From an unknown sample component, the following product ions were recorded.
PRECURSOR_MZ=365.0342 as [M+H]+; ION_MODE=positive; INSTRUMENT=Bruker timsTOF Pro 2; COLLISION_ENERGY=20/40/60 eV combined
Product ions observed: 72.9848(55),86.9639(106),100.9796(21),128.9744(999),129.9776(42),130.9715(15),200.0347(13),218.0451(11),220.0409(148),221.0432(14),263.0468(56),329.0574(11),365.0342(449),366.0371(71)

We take [M+H]+, so the intact neutral weighs 365.0342 - 1.0073 = 364.0269 Da.
Formula: C14H12ClF3N2O2S, +2.5 ppm, RDBE 8 (one of 168 candidates at 10 ppm).
Assign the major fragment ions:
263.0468 C10H10F3N2OS+, loss of C4H3ClO
220.0409 C9H9F3NS+, loss of C5H4ClNO2
128.9744 C5H2ClO2+, loss of C9H11F3N2S
Suggested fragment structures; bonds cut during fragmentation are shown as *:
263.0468 *C(=O)N1CCCC(c2nc(C(F)(F)F)cs2)C1
220.0409 *CCCC(C*)c1nc(C(F)(F)F)cs1
128.9744 *C(=O)c1ccoc1Cl
In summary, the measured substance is C1CCN(C(=O)c2ccoc2Cl)CC1c1nc(C(F)(F)F)cs1, of composition C14H12ClF3N2O2S.
